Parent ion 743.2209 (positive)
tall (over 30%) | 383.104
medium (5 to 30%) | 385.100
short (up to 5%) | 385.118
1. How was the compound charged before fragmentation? [2M+Na]+
2. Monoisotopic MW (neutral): 360.1144
3. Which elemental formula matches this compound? C18H20N2O4S
4. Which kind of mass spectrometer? Bruker timsTOF Pro 2
5. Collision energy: stepped 20/40/60 eV
6. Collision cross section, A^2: 269.7
